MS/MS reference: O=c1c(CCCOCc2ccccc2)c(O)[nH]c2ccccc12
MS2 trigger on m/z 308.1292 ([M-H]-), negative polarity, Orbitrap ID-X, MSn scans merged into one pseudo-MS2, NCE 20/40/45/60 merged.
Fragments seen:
       MZ rel. int. Annotation
   40.019         3
   41.998        29
   81.034         3
  107.049         7    C7H7O-
  116.050         5    C8H6N-
  131.037         6   C8H5NO-
  144.045        34   C9H6NO-
  159.032         4  C9H5NO2-
  172.040       100 C10H6NO2-
  184.040         6
  200.071        47 C12H10NO2-
  308.127        39 C19H18NO3-
